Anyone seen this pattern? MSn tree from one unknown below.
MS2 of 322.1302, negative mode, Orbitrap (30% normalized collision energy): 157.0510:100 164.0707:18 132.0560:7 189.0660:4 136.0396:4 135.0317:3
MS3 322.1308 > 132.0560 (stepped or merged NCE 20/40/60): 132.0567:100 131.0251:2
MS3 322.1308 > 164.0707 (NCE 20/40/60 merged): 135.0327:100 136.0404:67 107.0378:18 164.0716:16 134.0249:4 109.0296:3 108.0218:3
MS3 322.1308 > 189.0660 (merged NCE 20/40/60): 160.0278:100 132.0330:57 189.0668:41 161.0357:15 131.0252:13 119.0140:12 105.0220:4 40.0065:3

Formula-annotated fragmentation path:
C17H16N5O2- -(C10H10N2O2)-> C7H6N3-
C17H16N5O2- -(C7H7N3)-> C10H9N2O2-
1. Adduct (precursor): [M-H]-
2. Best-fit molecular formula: C17H17N5O2
3. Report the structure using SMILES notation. CCOc1cc(C2N=C(N)Nc3nc4ccccc4n32)ccc1O
